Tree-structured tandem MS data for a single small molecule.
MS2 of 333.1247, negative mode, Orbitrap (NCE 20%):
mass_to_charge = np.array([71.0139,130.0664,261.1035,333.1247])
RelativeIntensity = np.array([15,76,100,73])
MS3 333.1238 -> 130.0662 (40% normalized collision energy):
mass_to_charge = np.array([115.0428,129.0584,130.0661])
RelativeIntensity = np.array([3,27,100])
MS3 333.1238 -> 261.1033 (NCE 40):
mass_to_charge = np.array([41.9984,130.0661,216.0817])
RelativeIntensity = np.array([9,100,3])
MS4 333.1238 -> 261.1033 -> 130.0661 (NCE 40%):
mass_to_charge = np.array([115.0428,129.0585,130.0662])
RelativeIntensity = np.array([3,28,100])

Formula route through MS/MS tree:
C20H17N2O3- -(C11H9NO3)-> C9H8N-
C20H17N2O3- -(C3H4O2)-> C17H13N2O- -(C8H5NO)-> C9H8N-
Ion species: [M-H]-
Formula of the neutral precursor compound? C20H18N2O3
Enter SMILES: Cc1[nH]c2ccccc2c1C1c2ccccc2C(=O)N1CCC(=O)O
